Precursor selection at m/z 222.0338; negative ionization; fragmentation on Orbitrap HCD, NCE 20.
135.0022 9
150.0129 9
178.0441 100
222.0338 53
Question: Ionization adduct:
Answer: [M-H]-
Question: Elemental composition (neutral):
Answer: C9H9N3O2S
Question: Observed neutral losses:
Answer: CO2 (carbon dioxide) to 178.0441
Question: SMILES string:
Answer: CC(Nc1ncnc2sccc12)C(=O)O
